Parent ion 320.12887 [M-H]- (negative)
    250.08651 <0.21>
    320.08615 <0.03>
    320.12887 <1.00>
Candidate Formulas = C10H17F2N7O3 (+0.2 ppm), C20H19NO3 (-1.1 ppm), C12H21ClFN5O2 (-2.0 ppm), C9H21F2N3O7 (+4.3 ppm), C8H22F2N5O4P (-5.0 ppm); 21 CHNOPSFCl formulas within 5 ppm
Formula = C20H19NO3
Groups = amide, ketone, benzene ring, furan
Smiles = Cc1c(C(=O)c2ccccc2)oc2cc(NC(=O)C(C)C)ccc12
Instrument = Orbitrap ID-X
Collision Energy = stepped or merged NCE 20/45/60
